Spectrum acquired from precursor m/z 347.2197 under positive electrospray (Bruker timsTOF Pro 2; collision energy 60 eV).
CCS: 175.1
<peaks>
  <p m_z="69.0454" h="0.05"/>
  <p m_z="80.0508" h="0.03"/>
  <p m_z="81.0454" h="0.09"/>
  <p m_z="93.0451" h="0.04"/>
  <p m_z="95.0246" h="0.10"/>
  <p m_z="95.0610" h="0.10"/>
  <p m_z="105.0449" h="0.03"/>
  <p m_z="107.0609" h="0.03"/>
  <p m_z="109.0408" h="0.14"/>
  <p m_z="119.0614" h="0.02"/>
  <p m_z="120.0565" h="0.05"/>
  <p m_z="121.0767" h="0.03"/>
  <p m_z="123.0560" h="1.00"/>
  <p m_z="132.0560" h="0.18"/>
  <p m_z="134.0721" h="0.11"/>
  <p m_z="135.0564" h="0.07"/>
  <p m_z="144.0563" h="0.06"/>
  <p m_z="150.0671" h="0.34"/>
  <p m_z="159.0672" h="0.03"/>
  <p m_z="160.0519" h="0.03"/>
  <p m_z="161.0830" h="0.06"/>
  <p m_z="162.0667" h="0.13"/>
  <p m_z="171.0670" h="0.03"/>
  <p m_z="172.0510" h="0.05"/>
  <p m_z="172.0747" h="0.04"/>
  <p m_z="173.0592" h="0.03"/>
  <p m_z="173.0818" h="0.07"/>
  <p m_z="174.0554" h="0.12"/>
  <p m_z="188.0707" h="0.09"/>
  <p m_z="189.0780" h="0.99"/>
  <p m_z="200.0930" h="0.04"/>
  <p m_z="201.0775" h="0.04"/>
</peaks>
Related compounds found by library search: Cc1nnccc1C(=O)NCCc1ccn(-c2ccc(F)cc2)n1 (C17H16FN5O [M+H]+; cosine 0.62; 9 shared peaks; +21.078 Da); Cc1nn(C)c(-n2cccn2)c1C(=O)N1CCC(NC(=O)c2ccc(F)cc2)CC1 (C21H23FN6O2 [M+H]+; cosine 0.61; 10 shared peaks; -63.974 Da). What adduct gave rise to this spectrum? [M+H]+. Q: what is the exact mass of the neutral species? 346.2117. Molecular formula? C17H26N6O2. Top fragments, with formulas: 189.0780 C9H9N4O+; 150.0671 C7H8N3O+; 132.0560 C7H6N3+; 123.0560 C6H7N2O+; 109.0408 C5H5N2O+. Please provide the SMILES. n1(CCCNC(=O)c2nn(C)cc2CN2CCC(OC)C2)ccnc1.
